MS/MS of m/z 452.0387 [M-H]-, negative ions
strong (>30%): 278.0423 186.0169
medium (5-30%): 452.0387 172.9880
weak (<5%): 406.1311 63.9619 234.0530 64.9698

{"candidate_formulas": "C10H18ClF2N7O5S2 (-1.7 ppm), C29H9ClFN3 (-2.0 ppm), C18H13F6NO4S (-2.1 ppm), C18H14ClF2N5O3S (-3.1 ppm), C25H10F2N3O2P (-4.2 ppm); 175 CHNOPSFCl formulas within 5 ppm", "formula": "C18H13F6NO4S", "fragments": "234.0530 C13H7F3N-, 186.0169 C8H3F3NO-, 63.9619 O2S-", "smiles": "N#Cc1c(Oc2cccc(OS(=O)(=O)CCCC(F)(F)F)c2)cccc1C(F)(F)F", "name": "BAY 59-3074", "instrument": "Orbitrap ID-X", "collision_energy": "NCE 20/30/60 merged"}
